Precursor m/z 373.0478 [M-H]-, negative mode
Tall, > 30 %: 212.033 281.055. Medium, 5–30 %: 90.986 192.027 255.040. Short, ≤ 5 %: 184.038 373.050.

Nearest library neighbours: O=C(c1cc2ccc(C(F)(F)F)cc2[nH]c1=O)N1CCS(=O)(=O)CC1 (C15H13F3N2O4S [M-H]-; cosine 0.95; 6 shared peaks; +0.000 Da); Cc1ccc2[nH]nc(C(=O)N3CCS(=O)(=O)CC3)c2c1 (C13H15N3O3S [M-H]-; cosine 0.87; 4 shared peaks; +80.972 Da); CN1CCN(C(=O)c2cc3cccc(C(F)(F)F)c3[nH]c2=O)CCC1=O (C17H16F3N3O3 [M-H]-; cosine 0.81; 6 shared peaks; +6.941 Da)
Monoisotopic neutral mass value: 374.0548
Candidate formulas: C13H16ClFN6S2 (+0.1 ppm), C15H13F3N2O4S (+0.7 ppm), C10H17ClF2N6OS2 (-3.0 ppm), C11H15N6O5PS (-3.1 ppm); 180 CHNOPSFCl formulas within 10 ppm
Suggest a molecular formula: C15H13F3N2O4S
Fragmentation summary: 281.055 C13H8F3N2O2-, 212.033 C10H5F3NO-, 90.986 C2H3O2S-
Single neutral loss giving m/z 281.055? C2H4O2S
Which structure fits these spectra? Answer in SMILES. O=C(c1cc2cccc(C(F)(F)F)c2[nH]c1=O)N1CCS(=O)(=O)CC1
Instrument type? Bruker timsTOF Pro 2
Energy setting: 40 eV
CCS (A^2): 177.8
